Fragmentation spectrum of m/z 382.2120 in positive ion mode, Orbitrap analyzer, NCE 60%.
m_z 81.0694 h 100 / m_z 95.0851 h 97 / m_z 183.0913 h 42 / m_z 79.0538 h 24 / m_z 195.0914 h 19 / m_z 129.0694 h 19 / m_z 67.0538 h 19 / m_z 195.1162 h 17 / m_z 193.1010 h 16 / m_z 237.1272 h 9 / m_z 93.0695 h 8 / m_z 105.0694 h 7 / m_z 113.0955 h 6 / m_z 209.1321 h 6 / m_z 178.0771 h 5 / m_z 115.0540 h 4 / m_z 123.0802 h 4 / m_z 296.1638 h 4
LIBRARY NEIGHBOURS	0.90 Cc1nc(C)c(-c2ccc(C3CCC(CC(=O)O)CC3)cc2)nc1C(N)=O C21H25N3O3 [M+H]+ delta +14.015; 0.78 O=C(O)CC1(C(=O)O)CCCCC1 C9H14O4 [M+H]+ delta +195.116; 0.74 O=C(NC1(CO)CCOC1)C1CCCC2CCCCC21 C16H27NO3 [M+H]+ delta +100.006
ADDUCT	[M+H]+
CANDIDATE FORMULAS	C14H31N5O5S (+0.4 ppm), C22H27N3O3 (-1.4 ppm), C12H28ClF4N7 (+4.3 ppm); 25 CHNOPSFCl formulas within 5 ppm
FORMULA	C22H27N3O3
GROUPS	ester, amide, methoxy, benzene ring
SMILES	COC(=O)CC1CCC(c2ccc(-c3nc(C(N)=O)c(C)nc3C)cc2)CC1
